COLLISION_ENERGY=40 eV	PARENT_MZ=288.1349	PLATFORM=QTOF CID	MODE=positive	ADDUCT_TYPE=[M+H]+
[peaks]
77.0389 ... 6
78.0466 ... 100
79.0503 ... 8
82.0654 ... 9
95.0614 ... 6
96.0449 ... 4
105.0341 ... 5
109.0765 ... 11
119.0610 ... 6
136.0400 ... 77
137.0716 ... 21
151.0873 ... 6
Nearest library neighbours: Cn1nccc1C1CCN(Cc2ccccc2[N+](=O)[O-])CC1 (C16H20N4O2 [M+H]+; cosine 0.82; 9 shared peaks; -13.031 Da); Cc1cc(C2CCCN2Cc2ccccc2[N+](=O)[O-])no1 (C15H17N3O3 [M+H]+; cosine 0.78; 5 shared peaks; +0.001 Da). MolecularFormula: C15H17N3O3. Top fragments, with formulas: 151.0873 C8H11N2O+, 137.0716 C7H9N2O+, 136.0400 C7H6NO2+, 109.0765 C6H9N2+, 95.0614 C5H7N2+, 82.0654 C5H8N+, 78.0466 C6H6+, 77.0389 C6H5+. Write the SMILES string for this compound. Cc1cc(CN(Cc2ccccc2[N+](=O)[O-])C2CC2)no1.
